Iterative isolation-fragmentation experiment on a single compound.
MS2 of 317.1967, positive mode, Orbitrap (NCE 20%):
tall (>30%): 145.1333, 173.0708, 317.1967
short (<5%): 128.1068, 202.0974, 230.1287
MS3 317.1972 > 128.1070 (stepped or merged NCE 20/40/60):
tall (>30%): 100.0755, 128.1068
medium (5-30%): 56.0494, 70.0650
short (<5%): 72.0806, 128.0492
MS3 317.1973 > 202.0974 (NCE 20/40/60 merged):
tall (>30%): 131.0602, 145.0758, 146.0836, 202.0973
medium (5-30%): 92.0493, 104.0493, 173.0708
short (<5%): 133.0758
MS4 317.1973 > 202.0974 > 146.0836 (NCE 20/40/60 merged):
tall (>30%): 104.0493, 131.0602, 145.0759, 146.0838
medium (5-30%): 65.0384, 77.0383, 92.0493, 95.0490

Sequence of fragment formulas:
C17H25N4O2+ -(C10H11N3O)-> C7H14NO+
C17H25N4O2+ -(C6H13NO)-> C11H12N3O+ -(C2H2NO)-> C9H10N2+
adduct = [M+H]+
formula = C17H24N4O2
smiles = C(CCN1CCOCC1)NC(=O)Cn1c(C)nc2ccccc21
